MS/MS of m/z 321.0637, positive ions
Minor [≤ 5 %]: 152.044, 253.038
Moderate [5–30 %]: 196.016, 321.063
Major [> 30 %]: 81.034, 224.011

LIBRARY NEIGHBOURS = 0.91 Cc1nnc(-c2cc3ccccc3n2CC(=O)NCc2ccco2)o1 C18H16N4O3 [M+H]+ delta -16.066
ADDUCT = [M+H]+
FORMULA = C11H11F3N4O2S
FRAGMENTS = 224.011 C6H5F3N3OS+, 196.016 C5H5F3N3S+
RDBE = 7
SMILES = O=C(CSc1nncn1CC(F)(F)F)NCc1ccco1
INSTRUMENT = Bruker timsTOF Pro 2
COLLISION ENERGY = 20/40/60 eV combined
